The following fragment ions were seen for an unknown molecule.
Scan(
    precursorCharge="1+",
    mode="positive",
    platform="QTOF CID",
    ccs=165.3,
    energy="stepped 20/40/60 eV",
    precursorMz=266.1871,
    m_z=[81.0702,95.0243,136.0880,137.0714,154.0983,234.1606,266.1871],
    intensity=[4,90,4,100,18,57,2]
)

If [M+H]+ is correct, the neutral compound is 266.1871 - 1.0073 = 265.1798 Da.
Got 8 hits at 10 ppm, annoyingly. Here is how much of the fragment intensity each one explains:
C14H23N3O2 +3.0 ppm, 100%
C12H28NO3P -3.2 ppm, 99%
C13H28ClNO2 -3.9 ppm, 92%
C9H24ClN7 +6.2 ppm, 70%
C7H20FN9O +8.8 ppm, 24%
Parsimony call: C14H23N3O2 (+3.0 ppm, RDBE 5) beats C12H28NO3P, which covers the fragments equally but needs more heteroatom kinds.
The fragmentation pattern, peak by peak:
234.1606 C13H20N3O+, loss of methanol (CH4O)
154.0983 C7H12N3O+, loss of C7H12O
137.0714 C7H9N2O+, loss of C7H15NO
95.0243 C4H3N2O+, loss of C10H21NO
81.0702 C6H9+, loss of C8H15N3O2
It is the C14H23N3O2 compound drawn as COC1(C(C)NC(=O)c2ccn(C(C)C)n2)CCC1.
